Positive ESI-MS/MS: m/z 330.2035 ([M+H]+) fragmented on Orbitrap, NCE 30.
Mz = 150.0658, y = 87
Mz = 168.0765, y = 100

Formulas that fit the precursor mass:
C16H23N7O (-0.6 ppm), C18H26F3NO (-1.3 ppm), C11H23F4N7 (+3.4 ppm); 10 CHNOPSFCl formulas within 5 ppm
Neutral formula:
C16H23N7O
Structure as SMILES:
CCn1cnnc1C1CCCN(C(=O)c2cnc(N(C)C)cn2)C1
